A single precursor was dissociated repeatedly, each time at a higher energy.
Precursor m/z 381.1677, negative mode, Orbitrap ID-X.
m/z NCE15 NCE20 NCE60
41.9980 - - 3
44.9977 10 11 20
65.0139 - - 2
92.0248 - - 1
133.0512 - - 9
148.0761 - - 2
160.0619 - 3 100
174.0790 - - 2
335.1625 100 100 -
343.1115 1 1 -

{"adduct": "[M+HCOO]-", "formula": "C18H20N6O", "smiles": "CCc1ccc(C(=O)NCCNc2cc(-n3cccn3)ncn2)cc1"}
